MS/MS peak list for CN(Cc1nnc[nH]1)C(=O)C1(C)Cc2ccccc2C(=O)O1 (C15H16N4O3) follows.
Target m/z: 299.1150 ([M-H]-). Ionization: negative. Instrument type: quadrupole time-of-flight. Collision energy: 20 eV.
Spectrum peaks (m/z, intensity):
m/z	Intensität	Zuordnung
109.0529	26	C4H5N4-
111.0678	265	C4H7N4-
117.0713	73	C9H9-
174.0922	774	C11H12NO-
198.1034	93
218.0824	150	C12H12NO3-
255.1255	999	C14H15N4O-
299.1155	961	C15H15N4O3-
CCS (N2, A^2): 166.7
